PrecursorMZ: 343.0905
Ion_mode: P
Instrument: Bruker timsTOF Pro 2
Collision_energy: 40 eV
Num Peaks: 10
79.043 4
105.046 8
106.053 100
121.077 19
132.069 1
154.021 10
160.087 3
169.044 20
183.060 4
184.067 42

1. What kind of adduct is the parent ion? [M+H]+
2. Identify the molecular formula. C13H18N4O3S2
3. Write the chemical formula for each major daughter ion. 184.067 C8H12N2OS+; 169.044 C7H9N2OS+; 79.043 C5H5N+
4. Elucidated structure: Cc1nc(S(=O)(=O)Nc2ccc(N=S(C)(C)=O)cc2)cn1C
5. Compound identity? N-(4-{[dimethyl(oxo)-lambda6-sulfanylidene]amino}phenyl)-1,2-dimethyl-1H-imidazole-4-sulfonamide
